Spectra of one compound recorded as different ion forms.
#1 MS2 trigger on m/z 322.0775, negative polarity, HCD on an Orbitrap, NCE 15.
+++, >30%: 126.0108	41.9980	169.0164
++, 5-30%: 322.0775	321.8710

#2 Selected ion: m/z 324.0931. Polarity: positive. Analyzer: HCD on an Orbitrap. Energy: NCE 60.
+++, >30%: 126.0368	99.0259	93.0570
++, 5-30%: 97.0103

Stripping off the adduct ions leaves 323.0848 from 322.0775 as [M-H]-; 323.0858 from 324.0931 as [M+H]+.
Provide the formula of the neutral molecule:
C15H18ClN3OS
Exercise: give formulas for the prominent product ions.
from the [M-H]- precursor, 41.9980 CNO-
Structure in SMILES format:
CN(C)C(CNC(=O)Nc1ccc(Cl)cc1)c1cccs1
